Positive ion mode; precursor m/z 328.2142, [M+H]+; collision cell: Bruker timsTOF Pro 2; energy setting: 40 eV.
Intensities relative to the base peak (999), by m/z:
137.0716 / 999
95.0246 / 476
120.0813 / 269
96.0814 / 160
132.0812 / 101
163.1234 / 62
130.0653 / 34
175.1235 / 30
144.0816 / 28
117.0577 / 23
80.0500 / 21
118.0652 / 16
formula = C18H25N5O
smiles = CCCn1cc(C(=O)NCC2CCN(C)C2c2cccnc2)cn1
